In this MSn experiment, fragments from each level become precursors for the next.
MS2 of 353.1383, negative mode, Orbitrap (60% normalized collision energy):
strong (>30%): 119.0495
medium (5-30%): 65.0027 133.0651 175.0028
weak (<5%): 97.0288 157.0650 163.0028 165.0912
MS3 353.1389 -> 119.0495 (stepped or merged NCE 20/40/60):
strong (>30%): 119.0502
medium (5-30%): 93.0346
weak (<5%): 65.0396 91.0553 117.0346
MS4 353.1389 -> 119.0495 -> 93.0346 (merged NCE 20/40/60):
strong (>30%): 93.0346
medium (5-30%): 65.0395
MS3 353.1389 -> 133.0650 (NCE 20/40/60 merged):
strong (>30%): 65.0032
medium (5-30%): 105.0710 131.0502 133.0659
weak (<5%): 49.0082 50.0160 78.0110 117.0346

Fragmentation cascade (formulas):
C21H21O5- -(C13H14O4)-> C8H7O- -(C2H2)-> C6H5O-
C21H21O5- -(C12H12O4)-> C9H9O-
adduct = [M-H]-
formula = C21H22O5
np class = Shikimates and Phenylpropanoids > Flavonoids > Flavanones
smiles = c1(O)cc(OC)c2c(c1CC=C(C)C)OC(c1ccc(O)cc1)CC2=O
name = Isoxanthohumol(Sophora)
reported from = Humulus lupulus, Sophora flavescens, Megaselia flavescens
